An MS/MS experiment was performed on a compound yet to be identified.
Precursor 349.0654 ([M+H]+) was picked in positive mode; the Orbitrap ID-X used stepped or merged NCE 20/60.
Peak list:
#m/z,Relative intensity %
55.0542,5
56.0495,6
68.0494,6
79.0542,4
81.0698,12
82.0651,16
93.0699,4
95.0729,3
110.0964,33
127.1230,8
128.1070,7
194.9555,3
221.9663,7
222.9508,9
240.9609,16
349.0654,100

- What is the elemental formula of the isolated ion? C15H18BrN4O+
- Ion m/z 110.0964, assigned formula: C7H12N+
- Which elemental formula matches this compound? C15H17BrN4O
- Double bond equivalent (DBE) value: 9
- Structure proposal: O=C(NC1CN2CCC1CC2)c1cc(Br)cc2[nH]cnc12
